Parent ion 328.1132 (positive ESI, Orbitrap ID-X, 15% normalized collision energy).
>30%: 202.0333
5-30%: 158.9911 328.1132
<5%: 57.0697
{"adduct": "[M+H]+", "neutral_mass": "327.1053", "formula": "C14H18FN3O3S", "smiles": "CN(Cc1noc(C(C)(C)C)n1)S(=O)(=O)c1ccc(F)cc1", "name": "N-[(5-tert-butyl-1,2,4-oxadiazol-3-yl)methyl]-4-fluoro-N-methylbenzene-1-sulfonamide"}
